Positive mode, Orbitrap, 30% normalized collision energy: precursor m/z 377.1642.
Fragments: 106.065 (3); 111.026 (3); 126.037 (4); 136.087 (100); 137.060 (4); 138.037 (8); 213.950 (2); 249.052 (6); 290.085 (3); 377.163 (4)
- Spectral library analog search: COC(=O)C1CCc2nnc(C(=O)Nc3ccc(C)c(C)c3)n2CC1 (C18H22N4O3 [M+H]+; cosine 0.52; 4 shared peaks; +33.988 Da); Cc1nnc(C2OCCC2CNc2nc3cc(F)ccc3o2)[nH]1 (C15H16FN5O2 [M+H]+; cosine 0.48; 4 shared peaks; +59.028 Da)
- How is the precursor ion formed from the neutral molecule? [M+H]+
- exact_mass_neutral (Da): 376.1572
- What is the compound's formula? C16H18F2N8O
- Peak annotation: 136.087 C7H10N3+
- Annotated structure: O=C(Nc1cnn(Cc2nnc3n2CCCC3)c1)c1ccnn1CC(F)F
